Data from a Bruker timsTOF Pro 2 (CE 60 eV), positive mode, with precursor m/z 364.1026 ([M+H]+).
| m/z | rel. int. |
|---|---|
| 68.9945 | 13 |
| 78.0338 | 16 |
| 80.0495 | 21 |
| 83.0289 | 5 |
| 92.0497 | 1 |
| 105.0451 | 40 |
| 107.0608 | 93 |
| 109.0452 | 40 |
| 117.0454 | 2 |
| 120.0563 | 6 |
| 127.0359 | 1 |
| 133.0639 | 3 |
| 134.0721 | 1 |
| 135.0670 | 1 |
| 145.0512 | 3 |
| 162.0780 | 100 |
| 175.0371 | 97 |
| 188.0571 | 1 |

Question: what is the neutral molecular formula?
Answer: C16H12F3N5O2
Question: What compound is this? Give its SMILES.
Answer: O=C(Cc1ccc(OC(F)(F)F)cc1)Nc1nnc(-c2ccccn2)[nH]1
